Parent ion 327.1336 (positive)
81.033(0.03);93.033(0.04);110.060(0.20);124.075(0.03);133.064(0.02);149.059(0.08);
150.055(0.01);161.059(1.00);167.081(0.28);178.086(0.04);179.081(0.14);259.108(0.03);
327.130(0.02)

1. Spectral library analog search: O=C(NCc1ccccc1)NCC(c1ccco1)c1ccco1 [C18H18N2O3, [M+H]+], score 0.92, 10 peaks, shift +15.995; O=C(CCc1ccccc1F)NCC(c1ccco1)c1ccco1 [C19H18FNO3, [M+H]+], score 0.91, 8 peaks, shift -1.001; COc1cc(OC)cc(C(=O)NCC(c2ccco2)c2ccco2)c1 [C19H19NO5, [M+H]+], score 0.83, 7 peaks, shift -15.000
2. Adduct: [M+H]+
3. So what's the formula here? C18H18N2O4
4. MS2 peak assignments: 179.081 C9H11N2O2+; 167.081 C8H11N2O2+; 161.059 C10H9O2+; 149.059 C9H9O2+; 110.060 C6H8NO+
5. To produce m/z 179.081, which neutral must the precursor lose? C9H8O2
6. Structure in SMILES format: c1cc(NC(=O)NCC(c2ccco2)c2ccco2)cc(OC)c1
7. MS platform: Orbitrap ID-X
8. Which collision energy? NCE 20
